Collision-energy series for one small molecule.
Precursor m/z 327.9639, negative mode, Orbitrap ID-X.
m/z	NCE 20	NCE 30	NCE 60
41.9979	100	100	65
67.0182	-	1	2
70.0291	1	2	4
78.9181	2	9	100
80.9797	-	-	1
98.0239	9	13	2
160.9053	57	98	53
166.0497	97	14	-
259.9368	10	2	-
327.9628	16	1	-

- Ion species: [M-H]-
- Assign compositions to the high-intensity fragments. 166.0497 C8H8NO3-; 41.9979 CNO-
- Formula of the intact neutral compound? C12H12BrNO3S
- Any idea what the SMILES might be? CC(O)(CNC(=O)c1cc(Br)cs1)c1ccco1
